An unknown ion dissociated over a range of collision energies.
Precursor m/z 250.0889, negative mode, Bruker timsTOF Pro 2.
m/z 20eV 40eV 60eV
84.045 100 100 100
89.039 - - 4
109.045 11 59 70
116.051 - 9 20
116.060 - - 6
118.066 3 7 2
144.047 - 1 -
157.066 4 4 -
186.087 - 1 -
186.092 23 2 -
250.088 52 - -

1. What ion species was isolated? [M-H]-
2. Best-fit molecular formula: C13H14FNO3
3. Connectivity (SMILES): O=C(O)C1(C(=O)NCCc2ccccc2F)CC1
